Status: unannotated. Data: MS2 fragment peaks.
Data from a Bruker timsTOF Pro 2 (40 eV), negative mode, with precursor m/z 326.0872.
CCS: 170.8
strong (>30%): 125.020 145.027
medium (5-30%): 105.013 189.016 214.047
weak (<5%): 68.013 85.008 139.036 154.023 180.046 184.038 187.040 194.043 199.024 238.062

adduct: [M-H]-
neutral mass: 327.0943
fragments: 145.027 C7H4F3-, 125.020 C7H3F2-, 105.013 C7H2F-
formula: C13H12F3N5O2
groups: amide, benzene ring, morpholine, aryl fluoride
smiles: C(=O)(c1ccc(C(F)F)c(F)c1)N1CCOCC1c1nnn[nH]1
